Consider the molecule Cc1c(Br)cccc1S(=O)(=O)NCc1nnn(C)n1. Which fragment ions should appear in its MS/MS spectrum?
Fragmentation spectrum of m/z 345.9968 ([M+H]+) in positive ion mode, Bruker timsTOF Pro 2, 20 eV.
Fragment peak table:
m/z | intensidad
:--- | :---
69.046 | 11
84.057 | 5
108.058 | 7
168.965 | 100
176.024 | 21
186.977 | 3
196.971 | 17
232.927 | 55
327.987 | 44
345.998 | 93
